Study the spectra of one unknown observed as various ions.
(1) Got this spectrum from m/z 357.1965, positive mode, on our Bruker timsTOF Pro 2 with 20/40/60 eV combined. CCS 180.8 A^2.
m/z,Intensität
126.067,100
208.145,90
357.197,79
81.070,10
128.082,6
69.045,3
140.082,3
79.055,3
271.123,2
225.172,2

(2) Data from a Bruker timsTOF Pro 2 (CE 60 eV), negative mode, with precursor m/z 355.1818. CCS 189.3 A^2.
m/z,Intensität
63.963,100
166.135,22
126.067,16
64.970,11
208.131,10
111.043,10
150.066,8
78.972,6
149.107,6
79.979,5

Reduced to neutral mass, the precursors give 356.1892 from 357.1965 as [M+H]+; 356.1891 from 355.1818 as [M-H]-.
Composition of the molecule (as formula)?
C16H28N4O3S
Determine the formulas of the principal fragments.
from the [M+H]+ precursor, 208.145 C11H18N3O+; 128.082 C5H10N3O+; 126.067 C5H8N3O+; 81.070 C6H9+
Top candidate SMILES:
Cn1nc(CC2CCCCC2NS(=O)(=O)CC2CCC2)n(C)c1=O
